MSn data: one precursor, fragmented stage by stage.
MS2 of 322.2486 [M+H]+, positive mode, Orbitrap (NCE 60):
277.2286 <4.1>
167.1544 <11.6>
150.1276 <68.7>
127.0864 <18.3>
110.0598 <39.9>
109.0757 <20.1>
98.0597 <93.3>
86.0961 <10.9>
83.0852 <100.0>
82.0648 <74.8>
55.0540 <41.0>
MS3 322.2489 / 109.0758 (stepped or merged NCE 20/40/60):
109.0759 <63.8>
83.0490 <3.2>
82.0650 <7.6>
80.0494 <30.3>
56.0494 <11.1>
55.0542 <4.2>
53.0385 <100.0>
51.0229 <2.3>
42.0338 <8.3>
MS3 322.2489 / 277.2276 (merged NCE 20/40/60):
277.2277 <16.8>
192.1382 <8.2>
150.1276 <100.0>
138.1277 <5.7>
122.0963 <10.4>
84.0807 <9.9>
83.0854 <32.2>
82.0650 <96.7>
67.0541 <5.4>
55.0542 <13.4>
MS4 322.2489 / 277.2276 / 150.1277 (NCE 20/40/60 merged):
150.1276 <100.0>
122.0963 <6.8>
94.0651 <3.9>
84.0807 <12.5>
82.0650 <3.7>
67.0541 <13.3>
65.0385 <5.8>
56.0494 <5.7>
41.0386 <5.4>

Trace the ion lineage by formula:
C18H32N3O2+, minus C12H23NO2 gives C6H9N2+
C18H32N3O2+, minus CH3NO gives C17H29N2O+, minus C7H13NO gives C10H16N+
{"formula": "C18H31N3O2", "smiles": "NC(=O)C1(N2CCCCC2)CCN(C(=O)C2CCCCC2)CC1", "name": "1'-(cyclohexylcarbonyl)-1,4'-bipiperidine-4'-carboxamide"}
